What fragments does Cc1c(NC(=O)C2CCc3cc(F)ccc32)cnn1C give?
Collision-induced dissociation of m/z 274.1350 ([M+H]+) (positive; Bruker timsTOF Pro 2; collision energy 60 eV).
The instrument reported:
strong (>30%): 109.045 [C7H6F+] 115.055 [C9H7+] 133.045 [C9H6F+] 135.061 [C9H8F+]
medium (5-30%): 95.061 [C5H7N2+]
weak (<5%): 83.030 89.039 110.072 [C5H8N3+]
